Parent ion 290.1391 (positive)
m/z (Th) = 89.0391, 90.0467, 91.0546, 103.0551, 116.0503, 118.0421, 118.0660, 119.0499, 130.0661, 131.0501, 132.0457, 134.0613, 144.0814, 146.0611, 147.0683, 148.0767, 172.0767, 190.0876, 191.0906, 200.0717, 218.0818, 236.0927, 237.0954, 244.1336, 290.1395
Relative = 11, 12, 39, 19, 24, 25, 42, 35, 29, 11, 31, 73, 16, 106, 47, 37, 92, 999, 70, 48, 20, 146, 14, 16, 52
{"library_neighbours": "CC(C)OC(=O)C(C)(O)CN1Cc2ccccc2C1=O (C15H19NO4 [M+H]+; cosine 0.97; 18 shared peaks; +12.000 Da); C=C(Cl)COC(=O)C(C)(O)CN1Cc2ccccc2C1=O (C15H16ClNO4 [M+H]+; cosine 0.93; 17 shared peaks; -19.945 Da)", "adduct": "[M+H]+", "formula": "C16H19NO4", "precursor_ion": "C16H20NO4+", "fragments": "236.0927 C12H14NO4+; 190.0876 C11H12NO2+; 146.0611 C9H8NO+", "rdbe": "8", "smiles": "CC(O)(CN1Cc2ccccc2C1=O)C(=O)OCC1CC1", "name": "cyclopropylmethyl 2-hydroxy-2-methyl-3-(1-oxo-2,3-dihydro-1H-isoindol-2-yl)propanoate", "instrument": "Bruker timsTOF Pro 2", "collision_energy": "20/40/60 eV combined", "ccs": "163.5"}
